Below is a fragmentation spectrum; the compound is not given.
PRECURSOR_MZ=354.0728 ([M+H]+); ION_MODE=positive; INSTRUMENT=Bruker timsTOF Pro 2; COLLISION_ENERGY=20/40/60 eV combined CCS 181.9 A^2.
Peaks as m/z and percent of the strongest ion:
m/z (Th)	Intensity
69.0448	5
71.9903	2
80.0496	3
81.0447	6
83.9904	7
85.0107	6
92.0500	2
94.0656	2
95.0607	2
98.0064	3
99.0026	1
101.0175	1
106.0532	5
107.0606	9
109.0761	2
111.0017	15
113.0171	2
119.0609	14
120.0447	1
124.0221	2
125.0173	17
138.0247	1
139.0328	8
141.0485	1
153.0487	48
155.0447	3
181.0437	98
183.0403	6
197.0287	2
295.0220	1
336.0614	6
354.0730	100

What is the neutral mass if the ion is [M+H]+? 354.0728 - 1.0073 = 353.0655 Da.
Formula: C15H13F2N3O3S, +2.7 ppm, RDBE 10 (one of 121 candidates at 10 ppm).
Main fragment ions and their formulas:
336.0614 C15H12F2N3O2S+, loss of water (H2O)
139.0328 C6H7N2S+, loss of C9H7F2NO3
125.0173 C5H5N2S+, loss of C10H9F2NO3
111.0017 C4H3N2S+, loss of C11H11F2NO3
107.0606 C6H7N2+, loss of C9H7F2NO3S
83.9904 C3H2NS+, loss of C12H12F2N2O3
81.0447 C4H5N2+, loss of C11H9F2NO3S
Here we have 2-[(1-cyclopropyl-1H-imidazol-2-yl)sulfanyl]-N-(2,2-difluoro-1,3-dioxaindan-5-yl)acetamide, C15H13F2N3O3S, whose SMILES is O=C(CSc1nccn1C1CC1)Nc1ccc2c(c1)OC(F)(F)O2.
Exact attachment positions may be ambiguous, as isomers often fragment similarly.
